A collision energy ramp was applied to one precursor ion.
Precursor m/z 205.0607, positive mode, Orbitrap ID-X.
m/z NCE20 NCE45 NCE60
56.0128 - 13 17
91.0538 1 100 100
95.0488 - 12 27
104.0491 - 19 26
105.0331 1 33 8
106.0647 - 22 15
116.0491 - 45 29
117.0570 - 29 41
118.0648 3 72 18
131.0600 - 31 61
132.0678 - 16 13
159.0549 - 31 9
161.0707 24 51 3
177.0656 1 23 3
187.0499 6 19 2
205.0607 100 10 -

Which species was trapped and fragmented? [M+H]+
Neutral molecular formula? C10H8N2O3
Proposed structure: c1cc(C(=O)O)ccc1-n1cc[nH]c1=O
